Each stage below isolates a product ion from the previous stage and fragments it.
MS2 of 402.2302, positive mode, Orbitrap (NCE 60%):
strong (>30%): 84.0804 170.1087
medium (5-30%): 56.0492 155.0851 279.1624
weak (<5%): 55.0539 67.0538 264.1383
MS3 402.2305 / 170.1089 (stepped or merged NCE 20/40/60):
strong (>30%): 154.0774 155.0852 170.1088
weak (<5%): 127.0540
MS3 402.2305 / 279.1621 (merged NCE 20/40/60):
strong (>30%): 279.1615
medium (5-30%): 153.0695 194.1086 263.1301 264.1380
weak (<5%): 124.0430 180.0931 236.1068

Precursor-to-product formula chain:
C21H29FN5O2+, minus C13H16N2O2 gives C8H13FN3+
C21H29FN5O2+, minus C7H9NO gives C14H20FN4O+
Adduct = [M+H]+
Formula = C21H28FN5O2
Smiles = n1cnc(C(C)C)c(F)c1N(C)C1CCCN(C(=O)Nc2cccc(OC)c2)C1
